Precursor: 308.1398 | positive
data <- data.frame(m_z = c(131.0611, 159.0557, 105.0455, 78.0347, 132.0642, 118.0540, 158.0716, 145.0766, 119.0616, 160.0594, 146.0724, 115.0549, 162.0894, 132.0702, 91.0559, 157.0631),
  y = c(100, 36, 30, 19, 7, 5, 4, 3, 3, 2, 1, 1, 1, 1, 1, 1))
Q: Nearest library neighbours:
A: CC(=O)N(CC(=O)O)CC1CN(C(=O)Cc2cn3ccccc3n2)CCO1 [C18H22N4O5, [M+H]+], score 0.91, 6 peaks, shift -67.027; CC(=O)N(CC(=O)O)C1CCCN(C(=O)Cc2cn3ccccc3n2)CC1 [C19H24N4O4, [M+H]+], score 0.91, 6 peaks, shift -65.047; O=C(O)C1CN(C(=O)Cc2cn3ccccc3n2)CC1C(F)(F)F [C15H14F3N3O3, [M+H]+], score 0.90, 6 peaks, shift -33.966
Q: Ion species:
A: [M+H]+
Q: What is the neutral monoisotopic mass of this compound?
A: 307.1321
Q: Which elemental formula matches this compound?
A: C18H17N3O2
Q: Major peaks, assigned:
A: 159.0557 C9H7N2O+, 131.0611 C8H7N2+, 118.0540 C7H6N2+
Q: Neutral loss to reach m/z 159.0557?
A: C9H11NO
Q: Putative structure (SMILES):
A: O=c1cc(CN2CCOc3ccccc3C2)nc2ccccn12
Q: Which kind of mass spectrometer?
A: Bruker timsTOF Pro 2
Q: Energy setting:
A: 60 eV
Q: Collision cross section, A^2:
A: 171.2
